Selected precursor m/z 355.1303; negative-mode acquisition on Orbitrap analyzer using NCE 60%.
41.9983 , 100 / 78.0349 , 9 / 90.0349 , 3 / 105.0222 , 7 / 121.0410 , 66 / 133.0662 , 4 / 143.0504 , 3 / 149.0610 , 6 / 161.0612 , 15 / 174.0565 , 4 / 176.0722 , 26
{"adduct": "[M-H]-", "formula": "C19H20N2O5", "fragments": "176.0722 C10H10NO2-, 161.0612 C10H9O2-, 121.0410 C6H5N2O-, 78.0349 C5H4N-, 41.9983 CNO-", "smiles": "CCOc1cc2c(cc1CNC(=O)c1cccc(C(=O)O)n1)OC(C)C2"}
